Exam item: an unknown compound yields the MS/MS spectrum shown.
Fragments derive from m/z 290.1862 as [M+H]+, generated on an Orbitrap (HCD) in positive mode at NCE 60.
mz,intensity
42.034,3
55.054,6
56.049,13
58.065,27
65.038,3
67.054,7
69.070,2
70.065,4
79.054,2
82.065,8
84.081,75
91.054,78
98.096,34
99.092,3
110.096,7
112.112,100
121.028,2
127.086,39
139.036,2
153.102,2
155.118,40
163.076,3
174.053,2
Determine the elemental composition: C16H23N3O2. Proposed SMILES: CCN1CCCC1CNC(=O)C(=O)NCc1ccccc1.
